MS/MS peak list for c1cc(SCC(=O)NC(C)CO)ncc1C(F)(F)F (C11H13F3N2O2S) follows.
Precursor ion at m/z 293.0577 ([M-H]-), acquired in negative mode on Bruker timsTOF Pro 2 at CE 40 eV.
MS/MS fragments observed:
90.9863, int 100
151.9977, int 18 = C7H3FNS-
172.0037, int 41 = C7H4F2NS-
192.0084, int 8 = C7H5F3NS-
192.0124, int 6 = C9H6NO2S-
CCS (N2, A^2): 160.6
